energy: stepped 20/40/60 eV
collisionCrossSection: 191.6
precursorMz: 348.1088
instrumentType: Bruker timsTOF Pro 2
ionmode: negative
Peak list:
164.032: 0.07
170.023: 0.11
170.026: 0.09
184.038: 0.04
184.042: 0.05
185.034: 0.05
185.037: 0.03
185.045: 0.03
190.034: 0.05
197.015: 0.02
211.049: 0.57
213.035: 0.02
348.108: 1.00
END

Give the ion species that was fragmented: [M-H]-
Monoisotopic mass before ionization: 349.1150
Formula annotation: C16H14F3N5O
What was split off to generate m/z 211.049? C6H7N3O
Notes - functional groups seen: lactam; aniline nitrogen; nitrile; benzene ring; pyrazole; trifluoromethyl
Please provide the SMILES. Cn1cc(N2CCC(Nc3ccc(C(F)(F)F)cc3C#N)C2=O)cn1
